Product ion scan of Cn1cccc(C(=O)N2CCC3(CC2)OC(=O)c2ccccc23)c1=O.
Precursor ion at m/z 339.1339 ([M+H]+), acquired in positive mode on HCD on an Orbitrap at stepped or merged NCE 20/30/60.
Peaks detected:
above 30% of base peak: 154.0496 [C7H8NO3+] 339.1332 [C19H19N2O4+] | 5-30%: 136.0391 [C7H6NO2+] 141.0696 [C11H9+] 153.0657 [C7H9N2O2+] 165.0658 [C8H9N2O2+] 169.0647 [C12H9O+] | below 5%: 80.0491 [C5H6N+] 96.0440 [C5H6NO+] 108.0440 [C6H6NO+] 321.1230 [C19H17N2O3+]
